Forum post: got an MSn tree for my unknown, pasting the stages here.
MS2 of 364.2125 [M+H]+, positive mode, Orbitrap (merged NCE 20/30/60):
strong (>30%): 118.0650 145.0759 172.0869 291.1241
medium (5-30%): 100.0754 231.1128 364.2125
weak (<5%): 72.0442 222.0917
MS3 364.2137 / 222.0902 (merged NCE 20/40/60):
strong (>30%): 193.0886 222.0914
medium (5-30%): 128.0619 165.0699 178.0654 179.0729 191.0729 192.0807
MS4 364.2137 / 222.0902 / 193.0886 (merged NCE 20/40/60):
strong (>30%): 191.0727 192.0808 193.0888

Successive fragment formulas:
C21H26N5O+, minus C6H14N4 gives C15H12NO+, minus CHO gives C14H11N+
Question: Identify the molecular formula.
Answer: C21H25N5O
Question: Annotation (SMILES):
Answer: Cc1cc(CNc2ccc(C(=O)N(CC)CC)cc2)ccc1-n1cncn1
Question: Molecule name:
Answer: N,N-diethyl-4-({[3-methyl-4-(1H-1,2,4-triazol-1-yl)phenyl]methyl}amino)benzamide
